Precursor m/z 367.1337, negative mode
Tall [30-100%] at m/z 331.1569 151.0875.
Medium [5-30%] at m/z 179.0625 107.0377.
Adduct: [M+Cl]-
What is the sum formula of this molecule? C17H21FN4O2
Main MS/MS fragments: 331.1569 C17H20FN4O2-; 179.0625 C9H8FN2O-; 151.0875 C8H11N2O-
Translate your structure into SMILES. CN(C)Cc1cc(OC2CCN(C(=O)c3cc(F)c[nH]3)C2)ccn1
MS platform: Bruker timsTOF Pro 2
Energy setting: 20/40/60 eV combined
CCS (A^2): 187.8
